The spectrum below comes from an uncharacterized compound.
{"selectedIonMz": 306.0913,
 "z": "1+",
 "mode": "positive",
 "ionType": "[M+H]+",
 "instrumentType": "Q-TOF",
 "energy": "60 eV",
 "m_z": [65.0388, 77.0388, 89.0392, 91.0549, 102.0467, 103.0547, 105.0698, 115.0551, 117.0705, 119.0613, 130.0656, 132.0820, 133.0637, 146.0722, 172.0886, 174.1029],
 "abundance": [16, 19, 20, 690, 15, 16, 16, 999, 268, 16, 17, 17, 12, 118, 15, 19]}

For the [M+H]+ case the neutral comes to 306.0913 - 1.0073 = 305.0840 Da.
Elemental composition C14H15N3O3S (+2.0 ppm, RDBE 9), picked from 52 formulas within 10 ppm.
Fragment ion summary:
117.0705 C9H9+, loss of C5H7N3O3S
115.0551 C9H7+, loss of C5H9N3O3S
91.0549 C7H7+, loss of C7H9N3O3S; benzyl/tropylium
Structural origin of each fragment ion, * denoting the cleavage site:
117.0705 *c1ccc2c(c1)CCC2
115.0551 *c1ccc2c(c1)CCC2
Solution: N-(5-cyclopropyl-1,2,4-oxadiazol-3-yl)-2,3-dihydro-1H-indene-5-sulfonamide (C14H15N3O3S), SMILES O=S(=O)(Nc1noc(C2CC2)n1)c1ccc2c(c1)CCC2.
